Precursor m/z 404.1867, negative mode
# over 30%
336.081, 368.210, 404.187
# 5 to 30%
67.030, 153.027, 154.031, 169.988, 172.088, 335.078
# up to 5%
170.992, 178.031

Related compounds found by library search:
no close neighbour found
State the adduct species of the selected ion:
[M+Cl]-
What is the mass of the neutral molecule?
369.2165
Molecular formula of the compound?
C20H27N5O2
Product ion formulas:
368.210 C20H26N5O2-; 172.088 C10H10N3-; 67.030 C3H3N2-
Which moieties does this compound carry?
amide; pyridine; imidazole
Output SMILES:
CC(CC(=O)NCc1cccnc1-n1ccnc1)NC(=O)C1CCCCC1
Instrument:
Orbitrap ID-X
CE:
NCE 15/20/60 merged
